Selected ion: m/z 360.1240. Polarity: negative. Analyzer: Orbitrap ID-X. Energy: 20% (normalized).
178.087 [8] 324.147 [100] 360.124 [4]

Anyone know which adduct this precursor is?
[M+Cl]-
Top-ranked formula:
C17H19N5O2
Fragment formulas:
324.147 C17H18N5O2-
Parent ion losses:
ClH (hydrogen chloride) to 324.147
DBE:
11
Identify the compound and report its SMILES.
COc1ccc(NC(=O)CCNc2cnc3cnccn23)c(C)c1
Known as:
3-({IMIDAZO[1,2-A]PYRAZIN-3-YL}AMINO)-N-(4-METHOXY-2-METHYLPHENYL)PROPANAMIDE
